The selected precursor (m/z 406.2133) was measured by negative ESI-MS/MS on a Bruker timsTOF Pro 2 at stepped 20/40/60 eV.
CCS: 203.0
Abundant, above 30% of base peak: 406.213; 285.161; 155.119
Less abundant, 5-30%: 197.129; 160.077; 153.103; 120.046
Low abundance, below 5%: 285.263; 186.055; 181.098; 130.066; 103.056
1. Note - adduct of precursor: [M-H]-
2. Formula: C24H29N3O3
3. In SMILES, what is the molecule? O=C(CC(NC(=O)c1ccccc1)c1ccccc1)NCC(=O)NC1CCCCC1
